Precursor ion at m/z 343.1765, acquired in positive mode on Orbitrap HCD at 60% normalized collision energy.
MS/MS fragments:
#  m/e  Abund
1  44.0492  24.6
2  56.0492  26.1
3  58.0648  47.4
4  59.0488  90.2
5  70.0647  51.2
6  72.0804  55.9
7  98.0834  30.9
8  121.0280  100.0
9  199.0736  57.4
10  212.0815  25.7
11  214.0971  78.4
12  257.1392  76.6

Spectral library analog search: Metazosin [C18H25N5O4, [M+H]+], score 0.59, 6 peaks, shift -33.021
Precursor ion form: [M+H]+
Formulas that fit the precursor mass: C18H22N4O3 (+0.1 ppm), C17H30Cl2F2 (-0.1 ppm), C10H26N6O5S (+2.0 ppm), C13H25F3N4OS (-2.6 ppm); 25 CHNOPSFCl formulas within 5 ppm
Identify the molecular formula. C18H22N4O3
Annotate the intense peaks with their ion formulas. 257.1392 C14H17N4O+, 214.0971 C12H12N3O+, 199.0736 C11H9N3O+, 72.0804 C4H10N+, 59.0488 C3H7O+
Substructures: amide, benzene ring, piperazine
Give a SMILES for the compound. CCOCC(=O)N1CCN(c2cc(=O)[nH]nc2-c2ccccc2)CC1
